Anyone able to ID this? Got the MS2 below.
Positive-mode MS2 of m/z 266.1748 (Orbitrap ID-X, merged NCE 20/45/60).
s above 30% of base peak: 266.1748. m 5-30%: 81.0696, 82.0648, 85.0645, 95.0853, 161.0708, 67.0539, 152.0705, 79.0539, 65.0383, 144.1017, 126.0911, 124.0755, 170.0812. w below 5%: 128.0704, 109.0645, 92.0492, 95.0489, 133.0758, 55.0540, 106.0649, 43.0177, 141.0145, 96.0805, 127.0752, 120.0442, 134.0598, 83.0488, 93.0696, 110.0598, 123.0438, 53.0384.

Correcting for [M+H]+, the parent compound comes out at 266.1748 - 1.0073 = 265.1675 Da.
There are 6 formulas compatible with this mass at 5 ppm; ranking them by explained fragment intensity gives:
C15H23NO3 -1.0 ppm, 90%
C8H20FN7O2 +4.8 ppm, 68%
C9H24N5O2P +2.9 ppm, 61%
Flag: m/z 170.0812 has no C8H20FN7O2-derived formula; C15H23NO3 gives C8H12NO3+.
Assigned: C15H23NO3; ppm error -1.0; rings + double bonds 5.
Here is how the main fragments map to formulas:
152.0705 C8H10NO2+, loss of C7H14O
95.0853 C7H11+, loss of C8H13NO3
85.0645 C5H9O+, loss of C10H15NO2
82.0648 C5H8N+, loss of C10H16O3
81.0696 C6H9+, loss of C9H15NO3
79.0539 C6H7+, loss of C9H17NO3
67.0539 C5H7+, loss of C10H17NO3
Fragment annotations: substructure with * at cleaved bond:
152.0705 *C(=O)CC1CCN(C(*)=O)CC1
95.0853 *C1CCC=CCC1
82.0648 *C1CCN(*)CC1
81.0696 *CCC=CCC*
Solution: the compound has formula C15H23NO3 and SMILES O=C(O)CC1CCN(C(=O)C2CCC=CCC2)CC1.
